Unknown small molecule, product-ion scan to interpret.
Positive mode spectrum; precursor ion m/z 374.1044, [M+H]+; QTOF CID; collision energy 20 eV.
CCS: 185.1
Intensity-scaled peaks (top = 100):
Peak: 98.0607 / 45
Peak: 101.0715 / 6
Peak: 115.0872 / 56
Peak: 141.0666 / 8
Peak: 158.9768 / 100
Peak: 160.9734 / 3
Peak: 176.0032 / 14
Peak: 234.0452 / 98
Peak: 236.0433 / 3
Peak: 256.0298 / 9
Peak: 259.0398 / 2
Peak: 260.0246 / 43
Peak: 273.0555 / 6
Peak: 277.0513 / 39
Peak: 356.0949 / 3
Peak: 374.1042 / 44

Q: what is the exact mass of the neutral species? 373.0960. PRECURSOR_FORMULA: C16H22Cl2N3O3+. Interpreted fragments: 277.0513 C11H15Cl2N2O2+; 260.0246 C11H12Cl2NO2+; 256.0298 C12H12Cl2NO+; 234.0452 C10H14Cl2NO+; 176.0032 C7H8Cl2N+; 158.9768 C7H5Cl2+; 115.0872 C5H11N2O+; 98.0607 C5H8NO+. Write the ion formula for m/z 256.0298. C12H12Cl2NO+. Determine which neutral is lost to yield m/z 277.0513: C5H7NO. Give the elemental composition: C16H21Cl2N3O3. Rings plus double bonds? 7. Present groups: lactam; alcohol; urea; benzene ring; aryl chloride. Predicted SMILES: C1(NC(=O)N(CCCO)Cc2ccc(Cl)c(Cl)c2)CC(=O)N(C)C1.
